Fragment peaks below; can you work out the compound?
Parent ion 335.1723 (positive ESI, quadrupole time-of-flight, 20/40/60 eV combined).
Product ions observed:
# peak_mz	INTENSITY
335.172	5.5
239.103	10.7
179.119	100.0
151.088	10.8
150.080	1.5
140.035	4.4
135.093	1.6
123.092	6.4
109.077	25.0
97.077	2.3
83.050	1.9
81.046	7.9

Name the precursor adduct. [M+H]+
Propose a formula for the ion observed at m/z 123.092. C7H11N2+
Assigned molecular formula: C16H22N4O4
Anyone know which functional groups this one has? amide; methoxy; pyrazole
In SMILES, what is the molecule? CCn1cc(C2OCCCC2NC(=O)c2cc(COC)on2)cn1
